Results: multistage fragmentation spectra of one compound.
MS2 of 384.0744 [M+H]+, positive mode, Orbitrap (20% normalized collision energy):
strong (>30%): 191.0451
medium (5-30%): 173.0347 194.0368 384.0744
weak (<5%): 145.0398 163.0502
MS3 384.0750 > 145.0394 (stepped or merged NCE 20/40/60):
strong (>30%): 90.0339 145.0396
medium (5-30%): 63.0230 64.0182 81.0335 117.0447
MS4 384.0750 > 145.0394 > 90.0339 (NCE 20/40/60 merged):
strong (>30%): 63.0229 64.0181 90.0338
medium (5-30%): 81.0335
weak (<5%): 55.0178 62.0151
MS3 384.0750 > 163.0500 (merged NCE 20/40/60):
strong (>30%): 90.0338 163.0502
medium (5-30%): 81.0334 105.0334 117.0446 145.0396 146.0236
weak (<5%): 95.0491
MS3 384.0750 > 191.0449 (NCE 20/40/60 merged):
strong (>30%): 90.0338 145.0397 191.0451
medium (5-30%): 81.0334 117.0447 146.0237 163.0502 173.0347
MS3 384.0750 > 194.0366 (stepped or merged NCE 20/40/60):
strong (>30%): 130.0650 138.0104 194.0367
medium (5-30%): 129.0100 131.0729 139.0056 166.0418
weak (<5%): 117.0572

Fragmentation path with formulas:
C19H15ClN3O4+ -(C11H10ClNO3)-> C8H5N2O+ -(C2HNO)-> C6H4N+
C19H15ClN3O4+ -(C11H8ClNO2)-> C8H7N2O2+
C19H15ClN3O4+ -(C10H8ClNO)-> C9H7N2O3+
C19H15ClN3O4+ -(C9H6N2O3)-> C10H9ClNO+
FORMULA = C19H14ClN3O4
SMILES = O=c1[nH]nc(C(=O)OC2CCN(c3ccccc3Cl)C2=O)c2ccccc12
